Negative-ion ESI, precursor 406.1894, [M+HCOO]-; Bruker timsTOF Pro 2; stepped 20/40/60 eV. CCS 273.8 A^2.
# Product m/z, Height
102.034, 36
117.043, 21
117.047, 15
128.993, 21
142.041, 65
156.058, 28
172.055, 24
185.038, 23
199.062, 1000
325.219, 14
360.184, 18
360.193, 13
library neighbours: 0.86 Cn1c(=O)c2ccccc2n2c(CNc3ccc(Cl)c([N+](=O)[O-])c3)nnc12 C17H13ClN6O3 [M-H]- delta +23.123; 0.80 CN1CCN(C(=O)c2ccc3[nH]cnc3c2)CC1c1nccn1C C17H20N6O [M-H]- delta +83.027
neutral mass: 361.1903
formula: C21H23N5O
smiles: CCc1ccc(NCc2nnc3n(C)c(=O)c4ccccc4n23)cc1CC
